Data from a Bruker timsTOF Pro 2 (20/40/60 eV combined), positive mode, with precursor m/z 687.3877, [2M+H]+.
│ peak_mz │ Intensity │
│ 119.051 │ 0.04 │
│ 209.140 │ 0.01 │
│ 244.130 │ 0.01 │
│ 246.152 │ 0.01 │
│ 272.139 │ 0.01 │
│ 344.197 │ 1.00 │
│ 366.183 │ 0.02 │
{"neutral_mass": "343.1896", "formula": "C19H25N3O3", "precursor_ion": "C38H51N6O6+", "fragments": "344.197 C19H26N3O3+, 119.051 C8H7O+", "smiles": "COCC1CN(C(=O)c2cccc(Cn3ccnc3)c2)CC(C)(C)O1"}
